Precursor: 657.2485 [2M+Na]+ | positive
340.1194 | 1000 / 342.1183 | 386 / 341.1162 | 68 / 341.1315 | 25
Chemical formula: C17H20ClN3O
MS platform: Bruker timsTOF Pro 2
CE: 20 eV
CCS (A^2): 248.0
